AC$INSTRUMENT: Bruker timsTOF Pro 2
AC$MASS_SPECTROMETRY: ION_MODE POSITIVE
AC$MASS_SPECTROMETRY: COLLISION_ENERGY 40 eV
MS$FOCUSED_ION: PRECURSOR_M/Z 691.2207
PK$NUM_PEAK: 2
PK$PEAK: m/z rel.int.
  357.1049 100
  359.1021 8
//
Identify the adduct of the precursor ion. [2M+Na]+. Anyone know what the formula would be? C17H19FN2O2S.
